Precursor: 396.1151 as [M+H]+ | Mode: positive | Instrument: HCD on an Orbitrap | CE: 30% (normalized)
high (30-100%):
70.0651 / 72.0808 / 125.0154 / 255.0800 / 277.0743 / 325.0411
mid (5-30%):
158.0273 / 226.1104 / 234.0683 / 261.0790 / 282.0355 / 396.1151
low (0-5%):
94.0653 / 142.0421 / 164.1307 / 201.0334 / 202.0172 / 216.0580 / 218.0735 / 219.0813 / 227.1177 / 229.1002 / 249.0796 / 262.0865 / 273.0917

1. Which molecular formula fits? C18H22ClN3O3S
2. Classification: Carboxylic acids and derivatives / Carboxylic acid derivatives
3. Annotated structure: Cc1[nH]c(C(=O)NCc2ccccc2Cl)c(C)c1S(=O)(=O)N1CCCC1
4. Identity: N-[(2-CHLOROPHENYL)METHYL]-3,5-DIMETHYL-4-(PYRROLIDINE-1-SULFONYL)-1H-PYRROLE-2-CARBOXAMIDE
